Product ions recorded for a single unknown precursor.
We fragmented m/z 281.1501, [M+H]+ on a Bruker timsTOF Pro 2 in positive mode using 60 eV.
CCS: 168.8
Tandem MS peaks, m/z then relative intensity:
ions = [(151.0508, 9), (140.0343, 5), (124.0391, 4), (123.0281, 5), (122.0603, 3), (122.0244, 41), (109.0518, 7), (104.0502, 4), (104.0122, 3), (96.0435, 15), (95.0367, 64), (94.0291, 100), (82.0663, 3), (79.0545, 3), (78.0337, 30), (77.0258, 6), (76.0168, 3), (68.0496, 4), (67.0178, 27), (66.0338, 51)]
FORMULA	C14H20N2O4
SMILES	c1(C(=O)N2CCOC(COC(C)C)C2)cc[nH]c(=O)c1
